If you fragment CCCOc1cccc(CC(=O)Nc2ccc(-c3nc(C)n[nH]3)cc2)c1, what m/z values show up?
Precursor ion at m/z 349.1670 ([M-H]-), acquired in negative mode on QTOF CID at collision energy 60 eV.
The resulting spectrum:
>30% | 199.063
5-30% | 128.038 129.046 156.033 172.076
<5% | 106.042 107.050 117.046
